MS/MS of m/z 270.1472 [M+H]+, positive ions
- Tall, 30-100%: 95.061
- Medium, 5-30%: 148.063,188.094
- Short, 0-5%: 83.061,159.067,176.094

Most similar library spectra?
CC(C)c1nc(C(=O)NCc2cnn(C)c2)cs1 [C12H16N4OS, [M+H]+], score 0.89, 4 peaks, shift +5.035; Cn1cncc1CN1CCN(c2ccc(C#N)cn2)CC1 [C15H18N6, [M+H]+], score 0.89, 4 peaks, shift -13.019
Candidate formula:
C13H15N7
Give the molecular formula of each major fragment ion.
188.094 C9H10N5+, 148.063 C6H6N5+, 95.061 C5H7N2+
Give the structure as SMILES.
Cn1cc(CNc2ncnc3c2ncn3C2CC2)cn1
Instrument:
Bruker timsTOF Pro 2
Energy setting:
40 eV
